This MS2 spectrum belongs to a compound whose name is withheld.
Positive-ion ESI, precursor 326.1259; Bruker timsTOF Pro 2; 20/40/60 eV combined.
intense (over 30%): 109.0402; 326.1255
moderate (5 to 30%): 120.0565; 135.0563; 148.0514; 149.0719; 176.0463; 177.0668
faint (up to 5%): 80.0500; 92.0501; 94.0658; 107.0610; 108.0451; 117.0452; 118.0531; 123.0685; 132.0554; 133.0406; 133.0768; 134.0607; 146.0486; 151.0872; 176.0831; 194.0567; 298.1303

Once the [M+H]+ adduct is accounted for, M = 326.1259 - 1.0073 = 325.1186 Da.
Of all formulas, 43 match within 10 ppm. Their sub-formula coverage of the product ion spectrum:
C13H16FN5O4 0.0 ppm, 100%
C14H20N3O4P -1.6 ppm, 100%
C15H20ClN3O3 -2.1 ppm, 100%
C16H15N5O3 +3.5 ppm, 100%
C11H16ClN9O +6.1 ppm, 100%
Tied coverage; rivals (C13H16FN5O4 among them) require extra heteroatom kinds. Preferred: C16H15N5O3, +3.5 ppm, RDBE 12.
Can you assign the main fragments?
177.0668 C9H9N2O2+, loss of C7H7N3O
176.0463 C8H6N3O2+, loss of C8H10N2O
149.0719 C8H9N2O+, loss of C8H7N3O2
148.0514 C7H6N3O+, loss of C9H10N2O2
135.0563 C7H7N2O+, loss of C9H9N3O2
120.0565 C6H6N3+, loss of C10H10N2O3
109.0402 C5H5N2O+, loss of C11H11N3O2
107.0610 C6H7N2+, loss of C10H9N3O3
92.0501 C6H6N+, loss of C10H10N4O3
Give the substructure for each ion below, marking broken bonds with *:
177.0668 *C(=O)N1CCOc2ncc(C)cc21
176.0463 *C(=O)c1cc(-c2ccn(C)n2)on1
149.0719 *N1CCOc2ncc(C)cc21
148.0514 *c1cc(-c2ccn(C)n2)on1
Hence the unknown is Cc1cnc2c(c1)N(C(=O)c1cc(-c3ccn(C)n3)on1)CCO2, corresponding to C16H15N5O3.
